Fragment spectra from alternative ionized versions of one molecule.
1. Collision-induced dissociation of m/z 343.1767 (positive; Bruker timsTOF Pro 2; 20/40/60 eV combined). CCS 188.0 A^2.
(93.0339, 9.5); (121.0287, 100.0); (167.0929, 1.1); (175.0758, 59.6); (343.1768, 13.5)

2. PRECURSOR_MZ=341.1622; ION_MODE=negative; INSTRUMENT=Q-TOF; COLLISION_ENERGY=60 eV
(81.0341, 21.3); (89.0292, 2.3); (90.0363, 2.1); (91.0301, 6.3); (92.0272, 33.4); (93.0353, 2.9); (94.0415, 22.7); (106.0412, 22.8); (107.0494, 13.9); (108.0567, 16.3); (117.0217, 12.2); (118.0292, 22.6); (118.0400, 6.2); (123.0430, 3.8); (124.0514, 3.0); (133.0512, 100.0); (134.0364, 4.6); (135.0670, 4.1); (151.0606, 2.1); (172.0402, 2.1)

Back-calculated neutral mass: 342.1694 from 343.1767 as [M+H]+, 342.1695 from 341.1622 as [M-H]-.
FORMULA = C18H22N4O3
FRAGMENTS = from the [M+H]+ precursor, 175.0758 C11H11O2+, 121.0287 C7H5O2+, 93.0339 C6H5O+
SMILES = COC1CC(c2ncn[nH]2)N(C(=O)c2ccc(OCC3CC3)cc2)C1
